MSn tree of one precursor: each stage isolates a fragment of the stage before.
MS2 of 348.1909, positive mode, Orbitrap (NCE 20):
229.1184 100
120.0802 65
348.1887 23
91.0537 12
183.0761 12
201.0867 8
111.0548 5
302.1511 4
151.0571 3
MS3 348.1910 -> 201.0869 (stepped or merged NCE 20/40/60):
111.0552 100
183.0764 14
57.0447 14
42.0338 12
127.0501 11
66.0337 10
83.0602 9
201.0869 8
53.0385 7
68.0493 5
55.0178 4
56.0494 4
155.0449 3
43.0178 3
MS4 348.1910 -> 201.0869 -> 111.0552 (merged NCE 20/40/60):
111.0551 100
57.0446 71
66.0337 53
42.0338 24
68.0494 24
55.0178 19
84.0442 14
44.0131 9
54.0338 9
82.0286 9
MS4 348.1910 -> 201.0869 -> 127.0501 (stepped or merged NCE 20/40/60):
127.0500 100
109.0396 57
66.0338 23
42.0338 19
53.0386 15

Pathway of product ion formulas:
C18H26N3O4+ -(C10H13N)-> C8H13N2O4+ -(C3H6O3)-> C5H7N2O+
C18H26N3O4+ -(C10H13N)-> C8H13N2O4+ -(C3H6O2)-> C5H7N2O2+
1. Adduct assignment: [M+H]+
2. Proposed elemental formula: C18H25N3O4
3. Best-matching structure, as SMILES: CCOC(=O)NN=C1CCN(Cc2ccccc2)CC1C(=O)OCC
